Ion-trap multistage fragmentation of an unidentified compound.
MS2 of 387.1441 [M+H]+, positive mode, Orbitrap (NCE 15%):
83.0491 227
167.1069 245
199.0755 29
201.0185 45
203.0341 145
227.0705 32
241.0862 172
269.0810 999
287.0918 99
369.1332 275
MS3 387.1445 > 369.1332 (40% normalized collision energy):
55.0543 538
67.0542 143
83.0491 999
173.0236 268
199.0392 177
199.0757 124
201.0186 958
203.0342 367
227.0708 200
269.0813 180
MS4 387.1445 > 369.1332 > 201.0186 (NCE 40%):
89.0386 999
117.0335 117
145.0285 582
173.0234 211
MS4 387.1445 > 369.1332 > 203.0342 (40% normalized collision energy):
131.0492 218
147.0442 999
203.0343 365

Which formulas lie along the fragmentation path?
C21H23O7+ -(H2O)-> C21H21O6+ -(C10H16O2)-> C11H5O4+
C21H23O7+ -(H2O)-> C21H21O6+ -(C10H14O2)-> C11H7O4+
Q: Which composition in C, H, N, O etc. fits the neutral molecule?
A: C21H22O7
Q: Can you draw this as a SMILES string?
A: CC=C(C)C(=O)OC(COc1c2occc2cc2ccc(=O)oc12)C(C)(C)O
Q: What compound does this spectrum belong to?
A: Tomasin
